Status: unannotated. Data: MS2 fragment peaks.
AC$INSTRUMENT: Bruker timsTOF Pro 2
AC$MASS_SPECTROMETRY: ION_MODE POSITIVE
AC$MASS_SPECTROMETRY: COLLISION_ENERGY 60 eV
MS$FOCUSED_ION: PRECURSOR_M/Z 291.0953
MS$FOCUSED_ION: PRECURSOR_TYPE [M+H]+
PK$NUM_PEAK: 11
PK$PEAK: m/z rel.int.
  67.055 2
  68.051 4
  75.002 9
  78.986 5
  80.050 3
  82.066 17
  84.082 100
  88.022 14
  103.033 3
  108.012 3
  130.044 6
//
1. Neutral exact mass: 290.0871
2. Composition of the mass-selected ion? C10H19N4O2S2+
3. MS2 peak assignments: 130.044 C4H8N3S+, 88.022 C3H6NS+, 84.082 C5H10N+, 82.066 C5H8N+, 78.986 CH3O2S+
4. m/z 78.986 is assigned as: CH3O2S+
5. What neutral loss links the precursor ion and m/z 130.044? C6H11NO2S
6. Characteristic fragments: 84.082 = tetrahydropyridinium (piperidine type)
7. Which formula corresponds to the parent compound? C10H18N4O2S2
8. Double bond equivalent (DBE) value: 4
9. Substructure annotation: sulfonamide, piperidine
10. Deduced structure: CCc1nsc(NC2CCN(S(C)(=O)=O)CC2)n1
